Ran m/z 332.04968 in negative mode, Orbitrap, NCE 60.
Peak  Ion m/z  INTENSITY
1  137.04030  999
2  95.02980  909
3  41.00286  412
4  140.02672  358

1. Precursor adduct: [M-H]-
2. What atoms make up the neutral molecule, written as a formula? C17H13ClFNO3
3. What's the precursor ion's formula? C17H12ClFNO3-
4. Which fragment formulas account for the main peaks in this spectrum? 137.04030 C8H6FO-, 95.02980 C6H4F-, 41.00286 C2HO-
5. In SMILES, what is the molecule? Cc1ccc(Cl)cc1NC(=O)C(=O)C=C(O)c1ccc(F)cc1
6. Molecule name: SEC inhibitor KL-2
